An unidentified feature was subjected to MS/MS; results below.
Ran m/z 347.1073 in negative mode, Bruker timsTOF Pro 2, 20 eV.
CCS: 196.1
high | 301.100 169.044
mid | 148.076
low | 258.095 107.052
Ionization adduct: [M+HCOO]-. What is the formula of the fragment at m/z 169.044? C7H9N2OS-. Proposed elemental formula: C16H18N2O2S. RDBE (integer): 9. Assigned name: 1-(3,4-dihydro-2H-1-benzopyran-3-yl)-3-[(3-methylthiophen-2-yl)methyl]urea. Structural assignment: Cc1ccsc1CNC(=O)NC1COc2ccccc2C1.
